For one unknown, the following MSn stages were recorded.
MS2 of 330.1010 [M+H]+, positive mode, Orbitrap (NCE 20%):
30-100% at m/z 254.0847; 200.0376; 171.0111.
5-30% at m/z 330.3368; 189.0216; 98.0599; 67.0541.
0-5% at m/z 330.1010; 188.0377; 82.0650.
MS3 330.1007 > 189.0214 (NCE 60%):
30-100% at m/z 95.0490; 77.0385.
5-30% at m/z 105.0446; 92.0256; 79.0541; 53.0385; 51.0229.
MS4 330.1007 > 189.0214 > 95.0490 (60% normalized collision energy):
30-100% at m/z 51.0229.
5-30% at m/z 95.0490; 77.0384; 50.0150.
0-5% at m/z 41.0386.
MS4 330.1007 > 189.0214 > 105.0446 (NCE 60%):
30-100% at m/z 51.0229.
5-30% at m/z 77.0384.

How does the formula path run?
C14H20NO6S+ -(C7H11NO2)-> C7H9O4S+ -(CH2O3S)-> C6H7O+
Question: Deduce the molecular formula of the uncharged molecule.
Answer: C14H19NO6S
Question: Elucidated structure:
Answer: COc1ccccc1S(=O)(=O)N1CCC(OCC(=O)O)CC1
